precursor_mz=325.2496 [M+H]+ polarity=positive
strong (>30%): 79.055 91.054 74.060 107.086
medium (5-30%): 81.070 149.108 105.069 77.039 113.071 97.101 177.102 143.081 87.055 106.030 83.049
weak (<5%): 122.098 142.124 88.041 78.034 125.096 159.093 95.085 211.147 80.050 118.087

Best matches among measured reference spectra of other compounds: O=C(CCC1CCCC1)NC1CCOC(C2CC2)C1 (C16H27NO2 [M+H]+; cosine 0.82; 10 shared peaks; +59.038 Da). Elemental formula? C18H32N2O3. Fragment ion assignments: 107.086 C8H11+; 91.054 C7H7+; 81.070 C6H9+; 79.055 C6H7+; 74.060 C3H8NO+. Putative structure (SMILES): O=C(NCCOC1CCCCCC1)NC1CCOC(C2CC2)C1. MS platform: Bruker timsTOF Pro 2. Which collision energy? 40 eV. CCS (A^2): 189.3.
